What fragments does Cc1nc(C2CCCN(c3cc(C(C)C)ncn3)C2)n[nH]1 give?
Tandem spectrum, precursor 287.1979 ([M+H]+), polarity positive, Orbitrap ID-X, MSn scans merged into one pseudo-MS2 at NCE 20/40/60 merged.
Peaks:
122.0711 78
134.0712 59
138.1025 62
150.1025 52
160.0869 48
176.1182 100
204.1496 99
287.1980 50
